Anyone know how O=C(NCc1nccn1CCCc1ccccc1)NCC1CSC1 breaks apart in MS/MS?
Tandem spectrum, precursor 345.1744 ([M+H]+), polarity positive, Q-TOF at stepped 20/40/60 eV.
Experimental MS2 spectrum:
199.1240 : 999 <C13H15N2+>; 216.1504 : 456 <C13H18N3+>; 242.1298 : 312 <C14H16N3O+>; 345.1748 : 296 <C18H25N4OS+>; 171.0925 : 134; 91.0553 : 110 <C7H7+>; 81.0459 : 99 <C4H5N2+>; 95.0616 : 76 <C5H7N2+>; 169.0768 : 74; 170.0853 : 47; 130.0663 : 33
CCS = 182.9
